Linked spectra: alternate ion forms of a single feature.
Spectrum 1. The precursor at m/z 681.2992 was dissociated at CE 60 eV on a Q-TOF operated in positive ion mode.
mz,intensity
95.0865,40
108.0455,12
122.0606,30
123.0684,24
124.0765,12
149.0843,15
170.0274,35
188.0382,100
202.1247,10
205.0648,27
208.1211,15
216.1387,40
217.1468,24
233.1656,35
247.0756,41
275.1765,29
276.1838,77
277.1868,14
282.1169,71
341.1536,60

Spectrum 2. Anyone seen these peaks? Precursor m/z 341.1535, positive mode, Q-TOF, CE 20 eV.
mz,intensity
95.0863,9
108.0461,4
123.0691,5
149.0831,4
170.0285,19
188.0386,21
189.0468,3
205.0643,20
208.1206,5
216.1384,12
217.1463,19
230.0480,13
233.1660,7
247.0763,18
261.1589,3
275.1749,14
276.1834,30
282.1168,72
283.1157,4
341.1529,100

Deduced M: 340.1460 from 681.2992 as [2M+H]+, 340.1462 from 341.1535 as [M+H]+.
- What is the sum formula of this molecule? C16H24N2O4S
- Fragment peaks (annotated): from the [2M+H]+ precursor, 282.1169 C14H20NO3S+, 233.1656 C14H21N2O+, 216.1387 C14H18NO+, 188.0382 C7H10NO3S+, 95.0865 C7H11+
- Candidate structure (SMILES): CC(=O)N1CC2(C1)C(C(=O)NC1CC3(CCC3)C1)CCS2(=O)=O
